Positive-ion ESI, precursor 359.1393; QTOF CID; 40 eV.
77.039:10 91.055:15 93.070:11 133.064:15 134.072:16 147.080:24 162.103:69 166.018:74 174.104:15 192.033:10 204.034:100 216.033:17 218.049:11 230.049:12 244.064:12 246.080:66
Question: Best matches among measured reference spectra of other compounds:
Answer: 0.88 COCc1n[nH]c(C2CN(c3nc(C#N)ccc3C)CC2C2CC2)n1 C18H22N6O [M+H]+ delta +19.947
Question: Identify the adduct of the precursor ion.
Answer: [M+H]+
Question: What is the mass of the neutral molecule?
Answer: 358.1309
Question: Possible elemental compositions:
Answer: C17H19ClN6O (+3.2 ppm), C12H24FN2O7P (+4.2 ppm), C17H24FO5P (-7.0 ppm), C18H24ClFO4 (-7.5 ppm), C13H21F3N2O6 (-8.8 ppm); 90 CHNOPSFCl formulas within 10 ppm
Question: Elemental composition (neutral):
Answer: C17H19ClN6O
Question: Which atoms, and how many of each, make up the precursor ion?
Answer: C17H20ClN6O+
Question: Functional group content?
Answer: methoxy; nitrile; pyridine; pyrrolidine; aryl chloride
Question: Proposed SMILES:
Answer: COCc1n[nH]c(C2CN(c3ncc(C#N)cc3Cl)CC2C2CC2)n1
